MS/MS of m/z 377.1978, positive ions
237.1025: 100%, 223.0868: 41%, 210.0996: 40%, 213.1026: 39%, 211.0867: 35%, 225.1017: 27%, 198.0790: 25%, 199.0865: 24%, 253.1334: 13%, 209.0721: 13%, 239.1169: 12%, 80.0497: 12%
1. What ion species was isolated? [M+H]+
2. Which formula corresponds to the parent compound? C22H24N4O2
3. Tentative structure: COc1ccccc1-c1ccnc(C2CCN(C(=O)C3(C#N)CC3C)CC2)n1
4. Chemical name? 1-{4-[4-(2-methoxyphenyl)pyrimidin-2-yl]piperidine-1-carbonyl}-2-methylcyclopropane-1-carbonitrile
5. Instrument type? Bruker timsTOF Pro 2
6. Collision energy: 60 eV
7. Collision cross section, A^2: 189.1
